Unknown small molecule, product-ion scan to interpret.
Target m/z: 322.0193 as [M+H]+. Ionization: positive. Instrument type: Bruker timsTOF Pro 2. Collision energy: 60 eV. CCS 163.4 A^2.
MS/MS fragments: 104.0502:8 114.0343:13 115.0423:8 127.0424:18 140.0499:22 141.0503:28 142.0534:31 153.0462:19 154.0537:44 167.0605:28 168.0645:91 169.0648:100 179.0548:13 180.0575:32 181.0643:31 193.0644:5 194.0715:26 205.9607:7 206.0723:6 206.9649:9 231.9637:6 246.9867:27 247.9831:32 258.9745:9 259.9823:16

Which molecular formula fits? C13H12BrN3O2. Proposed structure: N#Cc1cnc2c(Br)cccc2c1NCC(O)CO.
